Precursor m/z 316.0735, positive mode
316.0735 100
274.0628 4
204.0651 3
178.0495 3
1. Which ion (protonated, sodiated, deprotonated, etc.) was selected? [M+H]+
2. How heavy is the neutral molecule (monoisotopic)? 315.0662
3. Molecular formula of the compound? C17H14ClNO3
4. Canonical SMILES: O1CCOc2cc3c(cc21)C(c1ccccc1Cl)CC(=O)N3
5. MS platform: Orbitrap ID-X
6. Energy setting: NCE 20%
